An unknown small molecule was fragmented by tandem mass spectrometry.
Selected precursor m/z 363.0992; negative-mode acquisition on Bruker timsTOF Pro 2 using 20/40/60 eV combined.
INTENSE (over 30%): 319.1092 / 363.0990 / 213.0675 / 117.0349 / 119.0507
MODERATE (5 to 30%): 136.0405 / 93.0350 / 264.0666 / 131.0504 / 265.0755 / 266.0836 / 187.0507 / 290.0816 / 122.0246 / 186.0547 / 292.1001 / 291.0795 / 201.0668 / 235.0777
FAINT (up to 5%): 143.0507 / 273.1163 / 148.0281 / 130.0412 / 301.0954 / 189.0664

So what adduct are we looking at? [M-H]-. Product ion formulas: 319.1092 C19H15N2O3-; 290.0816 C18H12NO3-; 187.0507 C10H7N2O2-; 136.0405 C7H6NO2-; 131.0504 C9H7O-; 122.0246 C6H4NO2-; 119.0507 C8H7O-; 117.0349 C8H5O-. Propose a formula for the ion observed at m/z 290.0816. C18H12NO3-. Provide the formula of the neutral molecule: C20H16N2O5. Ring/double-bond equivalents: 14. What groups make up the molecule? amide; nitro; benzene ring. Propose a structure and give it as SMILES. O=C(c1cc(=O)c2ccccc2o1)N(Cc1ccc([N+](=O)[O-])cc1)C1CC1.
